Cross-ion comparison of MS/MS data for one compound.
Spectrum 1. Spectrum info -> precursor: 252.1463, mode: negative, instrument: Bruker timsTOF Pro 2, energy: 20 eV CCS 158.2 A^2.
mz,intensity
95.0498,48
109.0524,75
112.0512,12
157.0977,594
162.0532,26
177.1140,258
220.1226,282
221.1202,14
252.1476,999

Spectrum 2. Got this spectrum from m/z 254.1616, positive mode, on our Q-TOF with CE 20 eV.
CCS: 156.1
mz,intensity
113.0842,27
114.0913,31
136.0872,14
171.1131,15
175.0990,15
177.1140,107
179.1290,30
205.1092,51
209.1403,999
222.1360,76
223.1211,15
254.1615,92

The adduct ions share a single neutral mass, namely 253.1536 from 252.1463 as [M-H]-, 253.1543 from 254.1616 as [M+H]+.
FORMULA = C11H19N5O2
FRAGMENTS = from the [M-H]- precursor, 177.1140 C9H13N4-, 157.0977 C7H13N2O2-, 109.0524 C4H5N4-, 95.0498 C6H7O-
SMILES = COCC1(C(N)=O)CCCN1Cc1nc(C)n[nH]1
NAME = 2-(methoxymethyl)-1-[(3-methyl-1H-1,2,4-triazol-5-yl)methyl]pyrrolidine-2-carboxamide
